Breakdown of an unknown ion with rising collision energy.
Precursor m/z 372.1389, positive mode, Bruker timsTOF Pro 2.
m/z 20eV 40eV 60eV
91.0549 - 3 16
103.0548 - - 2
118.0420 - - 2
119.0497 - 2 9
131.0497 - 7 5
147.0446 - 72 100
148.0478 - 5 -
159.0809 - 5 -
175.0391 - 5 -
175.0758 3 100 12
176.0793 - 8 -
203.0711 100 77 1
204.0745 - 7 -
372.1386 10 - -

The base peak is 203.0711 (C12H11O3+) when the collision energy is low and 147.0446 (C9H7O2+) when it is high.
Question: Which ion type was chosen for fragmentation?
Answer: [M+H]+
Question: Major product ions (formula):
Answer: 203.0711 C12H11O3+; 175.0758 C11H11O2+; 147.0446 C9H7O2+; 91.0549 C7H7+
Question: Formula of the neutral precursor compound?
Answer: C19H21N3O3S
Question: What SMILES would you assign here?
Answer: C1=C(C(=O)N2CCN(c3nccs3)CC2)COc2ccc(OCC)cc21
